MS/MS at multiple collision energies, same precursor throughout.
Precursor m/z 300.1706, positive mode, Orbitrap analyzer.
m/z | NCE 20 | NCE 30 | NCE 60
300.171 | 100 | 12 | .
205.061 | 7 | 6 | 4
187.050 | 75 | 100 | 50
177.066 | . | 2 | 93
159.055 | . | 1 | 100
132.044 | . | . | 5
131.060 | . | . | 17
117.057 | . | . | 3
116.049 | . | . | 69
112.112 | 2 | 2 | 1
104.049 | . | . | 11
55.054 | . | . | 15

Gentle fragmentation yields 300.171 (C17H22N3O2+) as the main ion, while stronger fragmentation makes 159.055 (C9H7N2O+) the main ion.
Ionized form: [M+H]+. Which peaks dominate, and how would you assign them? 187.050 C10H7N2O2+, 159.055 C9H7N2O+, 131.060 C8H7N2+, 116.049 C8H6N+, 104.049 C7H6N+, 55.054 C4H7+. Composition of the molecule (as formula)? C17H21N3O2. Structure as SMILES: CC1CCCN(C(=O)c2cccc(-n3cc[nH]c3=O)c2)CC1.
